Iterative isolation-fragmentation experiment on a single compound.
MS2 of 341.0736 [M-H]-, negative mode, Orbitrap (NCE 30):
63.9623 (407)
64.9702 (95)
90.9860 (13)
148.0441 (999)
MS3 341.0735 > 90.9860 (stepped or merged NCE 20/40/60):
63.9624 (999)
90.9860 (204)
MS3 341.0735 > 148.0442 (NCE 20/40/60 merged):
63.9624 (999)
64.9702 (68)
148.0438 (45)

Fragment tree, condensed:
C15H18ClN2O3S- -(C13H15ClN2O)-> C2H3O2S-
C15H18ClN2O3S- -(C10H8ClNO)-> C5H10NO2S-
Elemental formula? C15H19ClN2O3S
Deduced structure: O=C(NC1CCc2c(Cl)cccc21)N1CCCS(=O)(=O)CC1
